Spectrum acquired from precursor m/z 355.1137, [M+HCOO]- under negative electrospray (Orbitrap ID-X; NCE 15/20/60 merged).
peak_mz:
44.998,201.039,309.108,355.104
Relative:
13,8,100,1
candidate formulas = C13H13F3N6 (+0.4 ppm), C14H24ClFO2S (-4.7 ppm), C18H18N2OS (+4.9 ppm); 21 CHNOPSFCl formulas within 5 ppm
formula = C13H13F3N6
fragments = 309.108 C13H12F3N6-; 201.039 C7H4F3N4-
rdbe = 9
smiles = Cn1cc(CCNc2nccn3nc(C(F)(F)F)cc23)cn1
